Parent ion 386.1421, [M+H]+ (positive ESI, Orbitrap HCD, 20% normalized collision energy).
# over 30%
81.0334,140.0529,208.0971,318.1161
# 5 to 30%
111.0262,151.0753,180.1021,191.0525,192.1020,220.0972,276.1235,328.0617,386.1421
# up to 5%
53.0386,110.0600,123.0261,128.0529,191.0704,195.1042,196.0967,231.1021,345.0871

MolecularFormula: C21H23NO4S. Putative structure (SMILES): COc1ccc(CC(=O)N(CCc2cccs2)Cc2ccco2)cc1OC.
